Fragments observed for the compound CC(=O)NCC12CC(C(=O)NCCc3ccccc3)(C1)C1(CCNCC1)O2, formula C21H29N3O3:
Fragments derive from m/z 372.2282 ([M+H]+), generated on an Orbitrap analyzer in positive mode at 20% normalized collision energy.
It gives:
174.0913 = 100 = C11H12NO+
233.1285 = 74 = C13H17N2O2+
325.1909 = 73 = C20H25N2O2+
354.2172 = 68 = C21H28N3O2+
372.2276 = 66 = C21H30N3O3+
343.2012 = 47 = C20H27N2O3+
178.1227 = 30 = C11H16NO+
239.1391 = 28 = C12H19N2O3+
251.1390 = 26 = C13H19N2O3+
162.0914 = 25 = C10H12NO+
191.1179 = 24 = C11H15N2O+
205.1336 = 24 = C12H17N2O+
225.1599 = 24 = C12H21N2O2+
221.1286 = 21 = C12H17N2O2+
266.1541 = 20 = C18H20NO+
119.0855 = 20
204.1020 = 15 = C12H14NO2+
148.1120 = 13 = C10H14N+
196.1332 = 13 = C11H18NO2+
295.1806 = 13 = C19H23N2O+
